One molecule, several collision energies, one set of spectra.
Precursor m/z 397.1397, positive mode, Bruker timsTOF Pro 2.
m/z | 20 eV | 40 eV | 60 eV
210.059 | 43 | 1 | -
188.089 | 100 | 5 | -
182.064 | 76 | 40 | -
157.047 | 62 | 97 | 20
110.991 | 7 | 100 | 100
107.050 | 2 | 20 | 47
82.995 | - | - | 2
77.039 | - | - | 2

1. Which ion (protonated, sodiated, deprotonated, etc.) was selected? [M+H]+
2. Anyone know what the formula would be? C19H22F2N2O3S
3. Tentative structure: c1cc(OC(F)F)ccc1CN(C)C(=O)C(NC(=O)c1cccs1)C(C)C
